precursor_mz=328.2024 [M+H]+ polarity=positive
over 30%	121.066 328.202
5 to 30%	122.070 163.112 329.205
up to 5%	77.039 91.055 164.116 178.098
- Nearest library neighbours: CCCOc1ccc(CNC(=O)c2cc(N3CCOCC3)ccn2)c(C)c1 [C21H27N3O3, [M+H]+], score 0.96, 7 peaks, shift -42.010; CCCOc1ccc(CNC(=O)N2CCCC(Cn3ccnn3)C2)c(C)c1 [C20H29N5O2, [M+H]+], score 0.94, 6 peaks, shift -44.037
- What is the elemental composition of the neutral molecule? C19H25N3O2
- Identify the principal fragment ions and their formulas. 178.098 C9H12N3O+; 163.112 C11H15O+; 121.066 C8H9O+; 91.055 C7H7+; 77.039 C6H5+
- SMILES: Cc1cc(OCCC)ccc1CNC(=O)C1CCn2ccnc2C1
- Instrument: Bruker timsTOF Pro 2
- Collision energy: stepped 20/40/60 eV
- CCS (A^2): 187.3
